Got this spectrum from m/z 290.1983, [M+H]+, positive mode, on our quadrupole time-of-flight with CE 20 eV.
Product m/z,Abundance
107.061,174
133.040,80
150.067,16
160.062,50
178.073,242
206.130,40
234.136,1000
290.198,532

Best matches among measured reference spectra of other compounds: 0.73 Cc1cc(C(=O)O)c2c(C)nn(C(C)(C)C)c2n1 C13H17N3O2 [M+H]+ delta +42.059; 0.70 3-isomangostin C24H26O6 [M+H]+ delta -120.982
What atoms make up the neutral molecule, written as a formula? C15H23N5O
What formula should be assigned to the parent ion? C15H24N5O+
Exercise: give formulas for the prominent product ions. 234.136 C11H16N5O+; 178.073 C7H8N5O+; 160.062 C7H6N5+
Groups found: amide; pyridine
Structure, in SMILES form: C(=O)(c1cnc2c(c1)nnn2C)N(C(C)CC)C(C)CC
